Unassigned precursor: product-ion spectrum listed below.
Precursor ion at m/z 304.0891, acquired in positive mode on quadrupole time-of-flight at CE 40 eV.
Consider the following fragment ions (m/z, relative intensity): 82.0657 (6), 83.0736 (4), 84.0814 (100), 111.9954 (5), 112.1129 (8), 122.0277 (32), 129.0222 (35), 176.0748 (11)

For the [M+H]+ case the neutral comes to 304.0891 - 1.0073 = 303.0818 Da.
53 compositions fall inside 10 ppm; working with C12H18ClN3O2S (+3.3 ppm; RDBE 5).
Main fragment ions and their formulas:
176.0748 C7H14NO2S+, loss of C5H5ClN2
129.0222 C5H6ClN2+, loss of C7H13NO2S
122.0277 C3H8NO2S+, loss of C9H11ClN2
111.9954 C5H3ClN+, loss of C7H16N2O2S
84.0814 C5H10N+, loss of C7H9ClN2O2S; tetrahydropyridinium (piperidine type)
83.0736 C5H9N+, loss of C7H10ClN2O2S
82.0657 C5H8N+, loss of C7H11ClN2O2S
Parts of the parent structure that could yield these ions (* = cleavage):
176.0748 *C1CCN(S(=O)(=O)CC)CC1
129.0222 *Nc1ccc(Cl)cn1
111.9954 *c1ccc(Cl)cn1
84.0814 *C1CCN(*)CC1
Taken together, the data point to CCS(=O)(=O)N1CCC(Nc2ccc(Cl)cn2)CC1 (C12H18ClN3O2S).
